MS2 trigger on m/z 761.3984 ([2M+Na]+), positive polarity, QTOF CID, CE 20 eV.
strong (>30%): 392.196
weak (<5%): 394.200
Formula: C21H27N3O3
